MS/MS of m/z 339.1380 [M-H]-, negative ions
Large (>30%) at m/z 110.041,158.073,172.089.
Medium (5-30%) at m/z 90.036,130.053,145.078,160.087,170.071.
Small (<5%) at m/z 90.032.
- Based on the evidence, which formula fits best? C17H17FN6O
- Major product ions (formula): 110.041 C6H5FN-
- Detected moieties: amide, aniline nitrogen, benzene ring, aryl fluoride
- SMILES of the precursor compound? Cc1ccc(NCC(=O)Nc2cccc(F)c2)cc1-n1nnnc1C
- Instrument: Bruker timsTOF Pro 2
- CE: 40 eV
- Collision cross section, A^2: 187.3
